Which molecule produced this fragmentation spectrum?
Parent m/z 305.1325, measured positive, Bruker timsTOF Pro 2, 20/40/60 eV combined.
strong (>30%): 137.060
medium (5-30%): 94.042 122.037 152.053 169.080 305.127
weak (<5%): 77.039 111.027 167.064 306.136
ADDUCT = [M+H]+
FORMULA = C16H20N2O2S
SMILES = COc1cc(CN2CCCC2c2csc(C)n2)ccc1O
